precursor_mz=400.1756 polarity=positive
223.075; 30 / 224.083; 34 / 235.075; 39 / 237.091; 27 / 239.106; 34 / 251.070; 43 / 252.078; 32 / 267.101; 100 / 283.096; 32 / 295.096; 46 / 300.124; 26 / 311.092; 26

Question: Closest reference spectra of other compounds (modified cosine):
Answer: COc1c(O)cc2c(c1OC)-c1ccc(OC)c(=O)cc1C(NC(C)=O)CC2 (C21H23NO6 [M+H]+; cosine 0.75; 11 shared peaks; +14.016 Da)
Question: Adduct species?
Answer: [M+H]+
Question: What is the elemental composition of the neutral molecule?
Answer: C22H25NO6
Question: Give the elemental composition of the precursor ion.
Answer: C22H26NO6+
Question: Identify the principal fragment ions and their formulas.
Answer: 295.096 C18H15O4+, 283.096 C17H15O4+, 267.101 C17H15O3+, 252.078 C16H12O3+, 251.070 C16H11O3+, 239.106 C16H15O2+, 235.075 C16H11O2+, 224.083 C15H12O2+
Question: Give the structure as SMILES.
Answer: COc1cc2c(c(OC)c1OC)-c1ccc(OC)c(=O)cc1C(NC(C)=O)CC2
Question: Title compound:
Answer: colchicine
Question: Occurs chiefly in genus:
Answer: Colchicum
Question: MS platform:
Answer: Orbitrap ID-X
Question: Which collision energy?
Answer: NCE 60
